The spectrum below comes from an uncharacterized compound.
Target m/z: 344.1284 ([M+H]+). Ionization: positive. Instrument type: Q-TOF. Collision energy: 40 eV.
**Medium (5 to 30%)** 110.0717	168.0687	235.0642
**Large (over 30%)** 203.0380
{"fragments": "235.0642 C12H12ClN2O+, 203.0380 C11H8ClN2+, 110.0717 C5H8N3+", "formula": "C17H18ClN5O", "rdbe": "11", "groups": "methoxy; aniline nitrogen; nitrile; benzene ring; pyrrolidine; aryl chloride", "smiles": "c1(Cl)cc(N2CC(OC)CC2c2nnc3n2CCC3)ccc1C#N"}
